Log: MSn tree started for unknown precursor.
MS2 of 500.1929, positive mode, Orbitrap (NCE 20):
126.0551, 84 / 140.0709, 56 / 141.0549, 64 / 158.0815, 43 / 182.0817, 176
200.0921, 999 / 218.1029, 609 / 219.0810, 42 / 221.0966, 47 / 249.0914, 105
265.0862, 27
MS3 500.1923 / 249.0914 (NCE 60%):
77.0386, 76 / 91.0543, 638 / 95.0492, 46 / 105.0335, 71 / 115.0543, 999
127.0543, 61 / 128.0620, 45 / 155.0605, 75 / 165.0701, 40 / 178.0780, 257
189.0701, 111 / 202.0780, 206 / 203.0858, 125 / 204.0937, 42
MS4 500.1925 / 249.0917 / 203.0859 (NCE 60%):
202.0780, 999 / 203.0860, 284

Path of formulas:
C26H30NO9+, minus C9H17NO7 gives C17H13O2+, minus CH2O2 gives C16H11+
Adduct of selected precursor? [M+H]+. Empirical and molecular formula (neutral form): C26H29NO9. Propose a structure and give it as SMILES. COCC1OC(OC2OC(=O)C(C(O)c3ccccc3)=C2c2ccccc2)C(NC(C)=O)C(O)C1O.
